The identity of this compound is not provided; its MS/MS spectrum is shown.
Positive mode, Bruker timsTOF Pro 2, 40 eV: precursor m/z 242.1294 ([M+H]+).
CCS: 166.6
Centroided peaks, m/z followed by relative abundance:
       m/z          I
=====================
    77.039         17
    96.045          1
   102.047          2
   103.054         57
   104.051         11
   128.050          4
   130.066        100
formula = C14H15N3O
smiles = Cc1cc(CNCc2ccc(C#N)c(C)c2)on1
name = 2-methyl-4-({[(3-methyl-1,2-oxazol-5-yl)methyl]amino}methyl)benzonitrile
